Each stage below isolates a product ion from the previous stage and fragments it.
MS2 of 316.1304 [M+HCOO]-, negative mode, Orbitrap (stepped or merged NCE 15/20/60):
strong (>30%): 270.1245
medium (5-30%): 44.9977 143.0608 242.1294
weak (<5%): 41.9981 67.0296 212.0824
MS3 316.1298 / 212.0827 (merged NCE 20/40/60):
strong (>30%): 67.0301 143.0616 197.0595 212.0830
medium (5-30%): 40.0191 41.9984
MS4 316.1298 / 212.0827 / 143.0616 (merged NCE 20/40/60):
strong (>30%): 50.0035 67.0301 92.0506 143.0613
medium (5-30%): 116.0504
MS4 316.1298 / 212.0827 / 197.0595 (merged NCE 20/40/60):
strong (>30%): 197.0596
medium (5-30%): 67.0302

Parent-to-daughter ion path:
C16H18N3O4-, minus C4H8O3 gives C12H10N3O-, minus C3H3NO gives C9H7N2-
C16H18N3O4-, minus C4H8O3 gives C12H10N3O-, minus CH3 gives C11H7N3O-
Give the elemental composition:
C15H17N3O2
Translate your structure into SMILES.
CC(NC(=O)C1(O)CC1)c1ccc(-n2ccnc2)cc1
